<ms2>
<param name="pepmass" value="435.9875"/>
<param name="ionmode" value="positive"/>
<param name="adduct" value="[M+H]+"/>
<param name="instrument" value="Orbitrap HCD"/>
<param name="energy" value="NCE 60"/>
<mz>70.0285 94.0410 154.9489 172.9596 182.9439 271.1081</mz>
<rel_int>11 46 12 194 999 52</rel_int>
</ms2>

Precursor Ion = C18H16BrClN3OS+
Fragments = 182.9439 C7H4BrO+
Formula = C18H15BrClN3OS
Rdbe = 12
Groups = amide; aniline nitrogen; benzene ring; piperazine; thiazole; aryl chloride; aryl bromide
Smiles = O=C(c1cccc(Br)c1)N1CCN(c2nc3ccc(Cl)cc3s2)CC1
